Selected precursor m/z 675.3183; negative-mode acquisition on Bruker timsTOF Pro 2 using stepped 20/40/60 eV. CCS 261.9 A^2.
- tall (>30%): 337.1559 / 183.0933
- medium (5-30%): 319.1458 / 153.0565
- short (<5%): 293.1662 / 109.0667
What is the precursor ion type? [2M-H]-. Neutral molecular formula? C20H22N2O3. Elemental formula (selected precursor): C40H43N4O6-. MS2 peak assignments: 337.1559 C20H21N2O3-; 319.1458 C20H19N2O2-; 183.0933 C12H11N2-; 153.0565 C8H9O3-. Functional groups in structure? carboxylic acid, amide, benzene ring, pyridine. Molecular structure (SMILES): Cc1ccc(-c2ccncc2)cc1NC(=O)CC1(C(=O)O)CCCC1. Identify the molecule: 1-({[2-methyl-5-(pyridin-4-yl)phenyl]carbamoyl}methyl)cyclopentane-1-carboxylic acid.
